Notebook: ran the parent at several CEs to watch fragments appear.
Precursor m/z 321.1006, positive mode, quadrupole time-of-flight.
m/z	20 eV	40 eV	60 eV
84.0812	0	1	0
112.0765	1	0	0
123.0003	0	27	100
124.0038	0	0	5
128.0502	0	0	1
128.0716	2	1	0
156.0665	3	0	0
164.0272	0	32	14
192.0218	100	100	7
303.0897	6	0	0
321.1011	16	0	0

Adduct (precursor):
[M+H]+
Product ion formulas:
192.0218 C10H7ClNO+; 164.0272 C9H7ClN+
Molecular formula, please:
C16H17ClN2O3
Report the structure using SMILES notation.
Cn1c(C(=O)N2CCCC(C(=O)O)C2)c(Cl)c2ccccc21
